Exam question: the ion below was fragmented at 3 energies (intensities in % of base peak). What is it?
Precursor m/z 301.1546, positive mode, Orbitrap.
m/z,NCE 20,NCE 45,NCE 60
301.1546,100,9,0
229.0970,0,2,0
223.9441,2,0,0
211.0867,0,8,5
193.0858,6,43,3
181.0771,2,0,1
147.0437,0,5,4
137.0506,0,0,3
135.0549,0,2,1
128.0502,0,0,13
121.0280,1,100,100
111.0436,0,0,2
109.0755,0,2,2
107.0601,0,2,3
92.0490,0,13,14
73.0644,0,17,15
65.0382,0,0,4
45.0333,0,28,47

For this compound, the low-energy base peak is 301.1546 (C17H21N2O3+) and the high-energy base peak is 121.0280 (C7H5O2+).
1. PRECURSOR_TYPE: [M+H]+
2. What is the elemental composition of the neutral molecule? C17H20N2O3
3. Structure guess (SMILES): CCOCCOc1ccc(C(=O)NCc2cccnc2)cc1
